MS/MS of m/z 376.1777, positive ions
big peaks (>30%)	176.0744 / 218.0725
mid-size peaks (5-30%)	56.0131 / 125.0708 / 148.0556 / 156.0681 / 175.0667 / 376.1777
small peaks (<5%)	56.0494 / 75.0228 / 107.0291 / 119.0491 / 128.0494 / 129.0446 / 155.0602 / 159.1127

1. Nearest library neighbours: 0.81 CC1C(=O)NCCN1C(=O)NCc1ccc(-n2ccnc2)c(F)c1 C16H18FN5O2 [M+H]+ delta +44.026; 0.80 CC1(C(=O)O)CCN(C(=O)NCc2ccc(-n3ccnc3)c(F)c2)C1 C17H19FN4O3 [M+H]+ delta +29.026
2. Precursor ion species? [M+H]+
3. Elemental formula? C18H22FN5O3
4. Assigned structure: COCC(=O)N1CCN(C(=O)NCc2ccc(-n3ccnc3)c(F)c2)CC1
5. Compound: N-{[3-fluoro-4-(1H-imidazol-1-yl)phenyl]methyl}-4-(2-methoxyacetyl)piperazine-1-carboxamide
6. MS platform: Orbitrap ID-X, MSn scans merged into one pseudo-MS2
7. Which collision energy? NCE 20/40/45/60 merged
